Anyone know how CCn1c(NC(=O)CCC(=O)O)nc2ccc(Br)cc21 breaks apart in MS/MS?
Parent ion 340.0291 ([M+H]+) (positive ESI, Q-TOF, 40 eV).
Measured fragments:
133.064   15.6%
161.094   7.8%
210.974   3.4%
211.982   23.7%
223.982   2.8%
237.961   9.2%
240.014   100.0%
252.013   5.9%
265.993   23.8%
293.988   9.7%
294.023   9.3%
322.021   6.2%
Ion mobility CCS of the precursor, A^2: 167.8
